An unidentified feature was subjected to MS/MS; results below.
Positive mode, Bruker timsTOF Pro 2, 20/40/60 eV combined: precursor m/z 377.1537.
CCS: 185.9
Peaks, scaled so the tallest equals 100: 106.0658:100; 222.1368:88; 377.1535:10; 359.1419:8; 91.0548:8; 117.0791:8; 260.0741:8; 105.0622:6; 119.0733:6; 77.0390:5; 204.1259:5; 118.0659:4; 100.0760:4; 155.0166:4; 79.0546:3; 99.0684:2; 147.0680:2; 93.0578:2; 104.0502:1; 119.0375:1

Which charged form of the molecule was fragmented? [M+H]+
Exact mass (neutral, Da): 376.1457
Assign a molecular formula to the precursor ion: C19H25N2O4S+
What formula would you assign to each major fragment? 359.1419 C19H23N2O3S+; 260.0741 C14H14NO2S+; 222.1368 C12H18N2O2+; 119.0733 C8H9N+; 117.0791 C5H11NO2+; 106.0658 C7H8N+; 91.0548 C7H7+; 77.0390 C6H5+
Which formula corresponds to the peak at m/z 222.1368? C12H18N2O2+
What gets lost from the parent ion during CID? H2O (water) to 359.1419
Class-specific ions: 77.0390 = phenyl
What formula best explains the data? C19H24N2O4S
Ring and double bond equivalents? 9
Which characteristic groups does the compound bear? amide, alcohol, aniline nitrogen, sulfonamide, benzene ring
Best-matching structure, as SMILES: Cc1ccc(S(=O)(=O)N(CCC(=O)NCC(C)O)c2ccccc2)cc1
Can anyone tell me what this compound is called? N-(2-hydroxypropyl)-3-(N-phenyl-4-methylbenzenesulfonamido)propanamide
